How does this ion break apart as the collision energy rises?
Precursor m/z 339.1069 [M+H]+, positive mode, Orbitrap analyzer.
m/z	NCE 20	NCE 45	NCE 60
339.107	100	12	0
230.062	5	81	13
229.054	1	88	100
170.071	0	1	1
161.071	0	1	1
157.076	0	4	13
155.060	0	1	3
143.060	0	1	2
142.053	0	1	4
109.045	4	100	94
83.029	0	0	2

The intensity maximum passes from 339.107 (C18H16FN4S+) at low energy to 229.054 (C11H9N4S+) at high energy.
Annotate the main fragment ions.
230.062 C11H10N4S+; 229.054 C11H9N4S+; 109.045 C7H6F+
Which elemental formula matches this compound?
C18H15FN4S
SMILES:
Cn1c(SCc2ccc(F)cc2)nnc1-c1c[nH]c2ccccc12
